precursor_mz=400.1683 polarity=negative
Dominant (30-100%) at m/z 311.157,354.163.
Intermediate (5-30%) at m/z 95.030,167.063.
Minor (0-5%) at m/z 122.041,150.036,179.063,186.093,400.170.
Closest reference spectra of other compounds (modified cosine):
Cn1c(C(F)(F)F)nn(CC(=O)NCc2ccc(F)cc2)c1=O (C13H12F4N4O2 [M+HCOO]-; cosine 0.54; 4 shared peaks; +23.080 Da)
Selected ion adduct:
[M+HCOO]-
Formula:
C20H22FN3O2
Which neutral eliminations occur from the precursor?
CH2O2 (formic acid from the adduct) to 354.163
What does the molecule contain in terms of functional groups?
amide, urea, benzene ring, aryl fluoride
Give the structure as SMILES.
Cc1ccccc1C1(CNC(=O)NC(C(N)=O)c2ccc(F)cc2)CC1
MS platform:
Bruker timsTOF Pro 2
Collision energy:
stepped 20/40/60 eV
CCS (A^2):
197.3
